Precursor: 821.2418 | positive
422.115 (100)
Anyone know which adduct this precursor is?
[2M+Na]+
What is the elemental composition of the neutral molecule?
C20H21N3O4S
Top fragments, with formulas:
422.115 C20H21N3NaO4S+
Instrument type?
Bruker timsTOF Pro 2
Which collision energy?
40 eV
CCS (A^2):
266.3
